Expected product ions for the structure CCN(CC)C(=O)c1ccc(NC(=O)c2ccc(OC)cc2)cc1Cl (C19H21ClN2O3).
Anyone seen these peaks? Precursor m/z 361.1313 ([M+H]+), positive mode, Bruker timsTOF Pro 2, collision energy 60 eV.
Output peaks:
135.0450 999
77.0389 385
107.0498 255
92.0263 143
79.0546 34
72.0447 28
Collision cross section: 192.0
